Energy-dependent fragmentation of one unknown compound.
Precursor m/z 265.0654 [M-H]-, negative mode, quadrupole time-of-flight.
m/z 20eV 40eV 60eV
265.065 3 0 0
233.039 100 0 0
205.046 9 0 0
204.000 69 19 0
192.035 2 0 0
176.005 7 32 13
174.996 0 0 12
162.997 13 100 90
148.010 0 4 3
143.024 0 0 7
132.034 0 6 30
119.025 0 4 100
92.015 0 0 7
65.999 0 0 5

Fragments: 233.039 C11H9N2O2S-, 204.000 C9H4N2O2S-, 176.005 C8H4N2OS-, 174.996 C8H3N2OS-, 162.997 C7H3N2OS-, 132.034 C7H4N2O-
Formula: C12H14N2O3S
Smiles: CCOc1ccc2[nH]c(SCC(=O)OC)nc2c1
